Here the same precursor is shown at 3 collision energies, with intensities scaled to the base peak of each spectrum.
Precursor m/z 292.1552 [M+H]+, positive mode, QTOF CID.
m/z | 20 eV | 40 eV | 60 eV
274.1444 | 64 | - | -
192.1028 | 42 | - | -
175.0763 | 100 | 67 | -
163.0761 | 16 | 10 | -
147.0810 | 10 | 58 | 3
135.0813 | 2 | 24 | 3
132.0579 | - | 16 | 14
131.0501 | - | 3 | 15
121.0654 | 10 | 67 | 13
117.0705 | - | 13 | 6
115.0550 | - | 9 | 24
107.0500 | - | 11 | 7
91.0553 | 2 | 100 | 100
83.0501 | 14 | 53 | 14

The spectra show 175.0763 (C11H11O2+) as the strongest signal at low energy, with 91.0553 (C7H7+) taking its place at high energy.
FORMULA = C16H21NO4
SMILES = COc1ccccc1CC(CNC(=O)C1CC1C)C(=O)O
